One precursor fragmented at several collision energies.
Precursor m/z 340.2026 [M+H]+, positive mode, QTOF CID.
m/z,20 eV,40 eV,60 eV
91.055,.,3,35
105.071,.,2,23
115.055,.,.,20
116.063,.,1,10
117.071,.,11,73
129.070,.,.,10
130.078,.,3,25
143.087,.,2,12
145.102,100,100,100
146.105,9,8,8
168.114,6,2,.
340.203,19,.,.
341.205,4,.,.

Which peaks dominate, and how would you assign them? 145.102 C11H13+, 143.087 C11H11+, 130.078 C10H10+, 117.071 C9H9+, 116.063 C9H8+, 115.055 C9H7+, 105.071 C8H9+, 91.055 C7H7+. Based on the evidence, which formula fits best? C20H25N3O2. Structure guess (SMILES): C1CC(c2nc(C)no2)CCN1C(=O)C1(C)CCCc2ccccc21. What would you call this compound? 1-(1-methyl-1,2,3,4-tetrahydronaphthalene-1-carbonyl)-4-(3-methyl-1,2,4-oxadiazol-5-yl)piperidine.
